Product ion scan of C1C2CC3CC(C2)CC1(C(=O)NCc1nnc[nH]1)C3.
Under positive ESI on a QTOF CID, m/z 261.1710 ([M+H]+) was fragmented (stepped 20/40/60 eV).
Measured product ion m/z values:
>30%: 135.118 [C10H15+] / 261.172 [C14H21N4O+] | 5-30%: 93.071 [C7H9+] / 79.055 [C6H7+] / 107.086 [C8H11+] | <5%: 77.039 / 243.161 [C14H19N4+] / 91.055 / 81.070 [C6H9+]
Collision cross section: 165.6
